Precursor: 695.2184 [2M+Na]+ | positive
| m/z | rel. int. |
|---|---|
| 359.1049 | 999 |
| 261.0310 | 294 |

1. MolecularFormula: C16H20N2O4S
2. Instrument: Bruker timsTOF Pro 2
3. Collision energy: 40 eV
4. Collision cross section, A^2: 257.3
